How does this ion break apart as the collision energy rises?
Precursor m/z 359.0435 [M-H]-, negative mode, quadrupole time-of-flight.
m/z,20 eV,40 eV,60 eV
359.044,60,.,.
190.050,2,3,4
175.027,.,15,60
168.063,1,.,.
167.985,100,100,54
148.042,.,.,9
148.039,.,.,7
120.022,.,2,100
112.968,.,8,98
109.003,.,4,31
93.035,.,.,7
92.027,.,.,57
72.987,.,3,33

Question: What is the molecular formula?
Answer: C13H11F3N4O3S
Question: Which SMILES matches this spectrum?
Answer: COc1ccc(C(=O)NCC(=O)Nc2nnc(C(F)(F)F)s2)cc1
